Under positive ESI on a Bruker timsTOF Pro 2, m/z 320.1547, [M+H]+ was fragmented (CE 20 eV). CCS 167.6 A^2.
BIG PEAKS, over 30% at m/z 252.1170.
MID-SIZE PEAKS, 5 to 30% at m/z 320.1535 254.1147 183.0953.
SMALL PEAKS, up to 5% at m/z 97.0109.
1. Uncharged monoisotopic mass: 319.1467
2. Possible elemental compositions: C15H21N5OS (+2.3 ppm), C11H21N5O6 (-5.5 ppm), C10H21F4N5S (+6.4 ppm), C17H19F2N3O (-6.9 ppm), C12H17N9O2 (-9.7 ppm); 32 CHNOPSFCl formulas within 10 ppm
3. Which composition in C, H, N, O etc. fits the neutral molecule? C15H21N5OS
4. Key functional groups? tertiary amine, urea, piperazine, thiophene, imidazole
5. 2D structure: c1cncn1CCNC(=O)N1CCN(Cc2ccsc2)CC1
